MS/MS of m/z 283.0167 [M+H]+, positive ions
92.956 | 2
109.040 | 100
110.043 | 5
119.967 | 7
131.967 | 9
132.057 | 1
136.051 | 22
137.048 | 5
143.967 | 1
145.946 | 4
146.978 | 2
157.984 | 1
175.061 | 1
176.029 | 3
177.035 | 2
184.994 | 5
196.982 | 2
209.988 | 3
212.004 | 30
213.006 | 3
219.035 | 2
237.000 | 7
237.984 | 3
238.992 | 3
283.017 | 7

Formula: C9H7ClN6OS
Smiles: Cn1ncc2c(=O)n(Cc3ncc(Cl)s3)nnc21
Instrument: Bruker timsTOF Pro 2
Collision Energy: 20 eV
